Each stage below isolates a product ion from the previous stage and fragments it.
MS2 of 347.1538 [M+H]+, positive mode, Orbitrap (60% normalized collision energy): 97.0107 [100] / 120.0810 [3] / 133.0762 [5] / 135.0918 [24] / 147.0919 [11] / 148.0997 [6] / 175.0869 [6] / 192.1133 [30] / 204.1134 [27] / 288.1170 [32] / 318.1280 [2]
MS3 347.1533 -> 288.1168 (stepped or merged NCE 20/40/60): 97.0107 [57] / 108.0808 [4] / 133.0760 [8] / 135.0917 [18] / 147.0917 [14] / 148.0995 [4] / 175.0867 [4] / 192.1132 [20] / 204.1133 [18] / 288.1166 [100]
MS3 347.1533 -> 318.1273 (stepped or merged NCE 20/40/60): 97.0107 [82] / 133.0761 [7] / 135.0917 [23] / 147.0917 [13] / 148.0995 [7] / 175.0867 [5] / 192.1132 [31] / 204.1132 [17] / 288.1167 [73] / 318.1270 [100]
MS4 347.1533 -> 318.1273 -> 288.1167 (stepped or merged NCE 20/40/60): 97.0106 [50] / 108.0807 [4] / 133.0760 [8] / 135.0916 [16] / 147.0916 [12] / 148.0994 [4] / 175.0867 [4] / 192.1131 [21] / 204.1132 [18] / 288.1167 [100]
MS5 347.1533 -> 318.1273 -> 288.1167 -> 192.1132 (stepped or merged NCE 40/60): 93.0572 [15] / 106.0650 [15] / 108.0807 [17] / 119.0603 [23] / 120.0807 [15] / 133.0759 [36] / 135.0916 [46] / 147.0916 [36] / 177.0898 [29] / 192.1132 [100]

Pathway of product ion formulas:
C17H23N4O2S+ -(C2H5NO)-> C15H18N3OS+
C17H23N4O2S+ -(CH3N)-> C16H20N3O2S+ -(CH2O)-> C15H18N3OS+ -(C5H4S)-> C10H14N3O+
formula: C17H22N4O2S
smiles: O1CCC2(CC1)c1nc[nH]c1CCN2CC(=O)NCc1cccs1
